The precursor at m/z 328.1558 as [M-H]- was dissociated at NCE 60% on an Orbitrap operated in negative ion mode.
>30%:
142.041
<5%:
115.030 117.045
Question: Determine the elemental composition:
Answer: C20H19N5
Question: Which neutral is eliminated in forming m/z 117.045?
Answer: C13H13N3
Question: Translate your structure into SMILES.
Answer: Cc1cc(C)c(Nc2ccnc(Nc3ccc(C#N)cc3)n2)c(C)c1
Question: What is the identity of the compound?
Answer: Dapivirine
